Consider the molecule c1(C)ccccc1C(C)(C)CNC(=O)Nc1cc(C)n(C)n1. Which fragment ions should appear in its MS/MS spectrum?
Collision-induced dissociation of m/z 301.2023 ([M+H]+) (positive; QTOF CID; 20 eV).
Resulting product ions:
105.0703 : 0.12
112.0873 : 0.04 "C5H10N3+"
138.0669 : 0.29 "C6H8N3O+"
147.1175 : 0.10 "C11H15+"
155.0935 : 0.50 "C6H11N4O+"
164.1441 : 0.02 "C11H18N+"
209.1403 : 0.06 "C10H17N4O+"
301.2031 : 1.00 "C17H25N4O+"
Collision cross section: 174.1
